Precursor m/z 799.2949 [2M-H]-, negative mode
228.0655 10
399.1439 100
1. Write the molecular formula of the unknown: C21H19F3N4O
2. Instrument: Bruker timsTOF Pro 2
3. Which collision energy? 40 eV
4. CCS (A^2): 278.2
